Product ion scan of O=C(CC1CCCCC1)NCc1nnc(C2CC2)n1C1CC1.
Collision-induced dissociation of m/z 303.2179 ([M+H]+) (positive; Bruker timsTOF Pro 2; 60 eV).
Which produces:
m/z, Rel. Int.
93.0456, 0.49
94.0659, 0.33
110.0724, 0.97
121.0645, 0.23
122.0722, 0.91
134.0723, 0.30
137.0829, 0.47
147.0805, 0.25
150.1039, 1.00
160.0876, 0.29
161.0952, 0.25
162.1037, 0.90
